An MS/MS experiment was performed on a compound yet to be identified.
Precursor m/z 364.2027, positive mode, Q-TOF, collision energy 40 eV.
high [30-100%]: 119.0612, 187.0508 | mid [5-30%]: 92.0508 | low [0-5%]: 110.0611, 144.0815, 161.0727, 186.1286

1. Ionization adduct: [M+H]+
2. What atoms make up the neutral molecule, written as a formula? C22H25N3O2
3. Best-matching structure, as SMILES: Cc1ccc2ncc(C(=O)Nc3c(C(C)C)cccc3C(C)C)c(=O)n2c1
4. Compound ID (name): N-[2,6-bis(propan-2-yl)phenyl]-7-methyl-4-oxo-4H-pyrido[1,2-a]pyrimidine-3-carboxamide
